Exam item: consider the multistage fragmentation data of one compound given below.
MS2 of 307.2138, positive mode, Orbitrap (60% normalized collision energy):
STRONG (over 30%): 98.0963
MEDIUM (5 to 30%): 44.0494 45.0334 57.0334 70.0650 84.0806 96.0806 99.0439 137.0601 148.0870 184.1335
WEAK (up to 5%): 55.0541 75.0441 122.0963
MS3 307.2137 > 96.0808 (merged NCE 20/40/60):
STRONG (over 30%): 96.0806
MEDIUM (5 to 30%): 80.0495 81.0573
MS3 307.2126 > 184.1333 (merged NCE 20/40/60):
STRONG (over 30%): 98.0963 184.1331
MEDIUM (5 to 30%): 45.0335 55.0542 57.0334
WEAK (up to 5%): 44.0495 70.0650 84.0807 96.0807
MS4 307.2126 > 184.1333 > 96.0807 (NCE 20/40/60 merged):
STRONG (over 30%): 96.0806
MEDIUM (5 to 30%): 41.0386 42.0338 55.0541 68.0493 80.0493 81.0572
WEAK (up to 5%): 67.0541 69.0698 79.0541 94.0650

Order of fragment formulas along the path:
C16H27N4O2+ -(C10H17N3O2)-> C6H10N+
C16H27N4O2+ -(C6H9N3)-> C10H18NO2+ -(C4H8O2)-> C6H10N+
{"adduct": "[M+H]+", "formula": "C16H26N4O2", "smiles": "Cc1cnc(N(C)C2CCCN(CC3COCCO3)C2)nc1"}
